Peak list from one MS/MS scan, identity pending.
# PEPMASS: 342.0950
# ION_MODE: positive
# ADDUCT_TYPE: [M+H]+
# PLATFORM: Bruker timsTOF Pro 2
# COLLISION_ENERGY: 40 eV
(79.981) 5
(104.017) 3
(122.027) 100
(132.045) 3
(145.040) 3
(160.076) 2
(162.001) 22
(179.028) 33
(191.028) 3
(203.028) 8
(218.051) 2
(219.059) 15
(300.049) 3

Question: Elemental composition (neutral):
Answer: C14H19N3O3S2
Question: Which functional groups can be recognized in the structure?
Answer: sulfonamide, thioether, benzene ring, pyrimidine
Question: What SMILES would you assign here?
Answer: C(C)(C)n1c(SCCCS(N)(=O)=O)nc2ccccc2c1=O
Question: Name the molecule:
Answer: 3-{[4-oxo-3-(propan-2-yl)-3,4-dihydroquinazolin-2-yl]sulfanyl}propane-1-sulfonamide
